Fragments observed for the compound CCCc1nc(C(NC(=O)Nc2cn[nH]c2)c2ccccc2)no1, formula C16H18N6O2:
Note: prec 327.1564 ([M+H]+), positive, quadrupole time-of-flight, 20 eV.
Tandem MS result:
tall, above 30% of base peak at m/z 201.1032 [C12H13N2O+].
medium, 5-30% at m/z 106.0657 [C7H8N+], 131.0612 [C8H7N2+], 159.0562 [C9H7N2O+].
short, below 5% at m/z 84.0559 [C3H6N3+], 132.0505.
